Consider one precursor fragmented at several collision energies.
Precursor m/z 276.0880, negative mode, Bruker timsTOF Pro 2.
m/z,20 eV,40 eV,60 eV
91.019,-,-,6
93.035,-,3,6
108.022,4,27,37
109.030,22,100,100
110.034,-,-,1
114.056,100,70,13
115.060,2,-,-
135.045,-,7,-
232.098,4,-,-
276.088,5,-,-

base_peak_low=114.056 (C5H8NO2-); base_peak_high=109.030 (C6H5O2-)
What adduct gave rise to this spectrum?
[M-H]-
What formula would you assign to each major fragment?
114.056 C5H8NO2-, 109.030 C6H5O2-, 108.022 C6H4O2-
Which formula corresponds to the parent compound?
C14H15NO5
What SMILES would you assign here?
O=C(O)C1CCCN1C(=O)C1COc2ccccc2O1
